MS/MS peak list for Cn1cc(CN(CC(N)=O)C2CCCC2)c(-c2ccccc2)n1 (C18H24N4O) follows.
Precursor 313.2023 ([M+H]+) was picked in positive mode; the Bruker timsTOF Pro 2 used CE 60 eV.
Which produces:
77.039 27 C6H5+
91.055 4 C7H7+
103.054 69
104.050 7 C7H6N+
115.055 49
116.052 36
117.070 11
127.055 50
129.057 15
130.066 100
140.050 13 C10H6N+
142.065 7 C10H8N+
143.073 18
144.081 28
154.066 24 C11H8N+
155.061 35 C10H7N2+
156.068 20 C10H8N2+
169.077 5 C11H9N2+
170.084 6 C11H10N2+
171.092 29 C11H11N2+
Ion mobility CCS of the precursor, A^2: 173.2
